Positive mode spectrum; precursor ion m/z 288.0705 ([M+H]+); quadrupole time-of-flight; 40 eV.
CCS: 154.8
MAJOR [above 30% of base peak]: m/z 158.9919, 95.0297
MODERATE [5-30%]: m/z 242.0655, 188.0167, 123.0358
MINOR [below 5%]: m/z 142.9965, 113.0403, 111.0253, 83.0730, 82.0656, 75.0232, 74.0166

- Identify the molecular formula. C12H14FNO4S
- SMILES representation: O=C(O)C1CCCN(S(=O)(=O)c2ccc(F)cc2)C1
